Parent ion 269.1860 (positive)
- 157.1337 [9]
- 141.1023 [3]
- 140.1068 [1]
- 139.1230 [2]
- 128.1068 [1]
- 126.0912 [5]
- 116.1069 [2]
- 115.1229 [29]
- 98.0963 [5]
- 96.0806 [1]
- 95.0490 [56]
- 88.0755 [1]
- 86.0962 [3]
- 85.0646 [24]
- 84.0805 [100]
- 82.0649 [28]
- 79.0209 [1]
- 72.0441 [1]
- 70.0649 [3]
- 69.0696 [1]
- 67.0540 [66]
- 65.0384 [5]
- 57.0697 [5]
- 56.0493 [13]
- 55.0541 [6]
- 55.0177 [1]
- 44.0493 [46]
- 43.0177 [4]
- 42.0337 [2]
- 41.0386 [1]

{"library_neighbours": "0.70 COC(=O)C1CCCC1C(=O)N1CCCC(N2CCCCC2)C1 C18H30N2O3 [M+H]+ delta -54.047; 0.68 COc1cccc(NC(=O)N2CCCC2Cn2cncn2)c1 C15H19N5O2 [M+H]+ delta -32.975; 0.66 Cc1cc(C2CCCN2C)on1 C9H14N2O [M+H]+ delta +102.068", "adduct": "[M+H]+", "formula": "C14H24N2O3", "fragments": "115.1229 C6H15N2+; 95.0490 C6H7O+; 84.0805 C5H10N+; 67.0540 C5H7+; 44.0493 C2H6N+", "diagnostic_ions": "57.0697 = butyl cation", "smiles": "CC(=O)N1CCC(CN(C)C(=O)C2(O)CCCC2)C1", "instrument": "Orbitrap ID-X", "collision_energy": "NCE 60"}
